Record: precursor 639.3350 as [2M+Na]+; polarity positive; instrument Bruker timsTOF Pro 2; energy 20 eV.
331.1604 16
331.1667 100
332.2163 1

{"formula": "C16H24N2O4", "rdbe": "6"}
